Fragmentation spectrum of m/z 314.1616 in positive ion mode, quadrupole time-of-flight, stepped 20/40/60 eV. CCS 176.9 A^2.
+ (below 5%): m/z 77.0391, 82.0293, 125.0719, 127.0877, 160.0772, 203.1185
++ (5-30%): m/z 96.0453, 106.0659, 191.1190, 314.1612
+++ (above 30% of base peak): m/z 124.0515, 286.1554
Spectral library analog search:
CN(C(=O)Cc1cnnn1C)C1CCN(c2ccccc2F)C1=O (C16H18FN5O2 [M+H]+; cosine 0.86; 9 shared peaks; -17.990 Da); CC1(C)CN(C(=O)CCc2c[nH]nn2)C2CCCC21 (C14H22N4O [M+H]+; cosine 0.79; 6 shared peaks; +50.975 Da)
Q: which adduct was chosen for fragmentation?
[M+H]+
Based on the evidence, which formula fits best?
C16H19N5O2
Label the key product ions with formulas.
191.1190 C11H15N2O+, 127.0877 C6H11N2O+, 124.0515 C5H6N3O+, 106.0659 C7H8N+, 96.0453 C5H6NO+
Top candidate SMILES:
CN(C(=O)Cc1cnnn1C)C1CCN(c2ccccc2)C1=O
